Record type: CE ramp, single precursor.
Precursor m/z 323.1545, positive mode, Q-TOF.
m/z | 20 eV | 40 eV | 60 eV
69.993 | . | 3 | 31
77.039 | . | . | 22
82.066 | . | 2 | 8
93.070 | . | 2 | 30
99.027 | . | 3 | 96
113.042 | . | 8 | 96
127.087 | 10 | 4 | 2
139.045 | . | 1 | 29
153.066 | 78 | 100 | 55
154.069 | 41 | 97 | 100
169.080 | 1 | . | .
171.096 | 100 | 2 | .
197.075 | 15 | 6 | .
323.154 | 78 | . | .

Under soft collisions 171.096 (C8H15N2S+) leads; under hard collisions 154.069 (C8H12NS+) leads.
{"adduct": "[M+H]+", "fragments": "197.075 C9H13N2OS+, 171.096 C8H15N2S+, 154.069 C8H12NS+, 153.066 C7H9N2O2+, 139.045 C7H9NS+", "formula": "C15H22N4O2S", "smiles": "CC(C)c1cc(NC(=O)NCc2nc(C(C)(C)C)cs2)no1"}
